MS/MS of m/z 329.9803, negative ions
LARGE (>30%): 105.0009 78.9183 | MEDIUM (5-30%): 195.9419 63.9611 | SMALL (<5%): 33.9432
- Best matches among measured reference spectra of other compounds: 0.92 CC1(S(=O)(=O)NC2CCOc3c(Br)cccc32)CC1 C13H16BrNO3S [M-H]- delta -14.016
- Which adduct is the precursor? [M-H]-
- Molecular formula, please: C12H14BrNO3S
- Please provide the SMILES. O=S(=O)(NC1CCOc2c(Br)cccc21)C1CC1
- MS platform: Bruker timsTOF Pro 2
- Energy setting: 60 eV
- CCS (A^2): 164.3
